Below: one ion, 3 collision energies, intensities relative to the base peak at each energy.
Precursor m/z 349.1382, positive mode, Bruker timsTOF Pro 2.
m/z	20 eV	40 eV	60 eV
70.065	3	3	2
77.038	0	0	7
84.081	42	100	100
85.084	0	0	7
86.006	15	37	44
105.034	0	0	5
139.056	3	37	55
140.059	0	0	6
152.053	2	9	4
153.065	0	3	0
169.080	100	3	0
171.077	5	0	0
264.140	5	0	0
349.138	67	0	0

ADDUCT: [M+H]+
FRAGMENTS: 139.056 C8H8FO+; 86.006 C3H4NS+; 84.081 C5H10N+
FORMULA: C18H21FN2O2S
SMILES: COc1ccc(CCC(=O)N2CCCCC2c2nccs2)cc1F
